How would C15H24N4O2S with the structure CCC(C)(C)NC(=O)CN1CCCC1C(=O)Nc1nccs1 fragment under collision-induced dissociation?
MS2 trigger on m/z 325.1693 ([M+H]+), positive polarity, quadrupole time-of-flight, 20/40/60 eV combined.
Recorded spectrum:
mass/charge  int
70.065  0.04
82.066  0.25
99.092  0.07
113.018  0.04
127.087  0.31
197.166  1.00
210.071  0.15
325.170  0.48
